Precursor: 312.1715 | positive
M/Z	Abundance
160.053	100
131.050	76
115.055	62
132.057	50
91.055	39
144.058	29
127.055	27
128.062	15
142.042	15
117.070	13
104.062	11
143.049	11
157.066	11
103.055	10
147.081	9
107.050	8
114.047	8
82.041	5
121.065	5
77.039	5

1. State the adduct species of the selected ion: [M+H]+
2. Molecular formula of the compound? C18H21N3O2
3. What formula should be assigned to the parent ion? C18H22N3O2+
4. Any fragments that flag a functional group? 91.055 = benzyl/tropylium
5. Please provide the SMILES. COc1cccc(C2CC2C(=O)Nc2cnn(C3CCC3)c2)c1
6. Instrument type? Bruker timsTOF Pro 2
7. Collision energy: 60 eV
8. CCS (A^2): 190.4
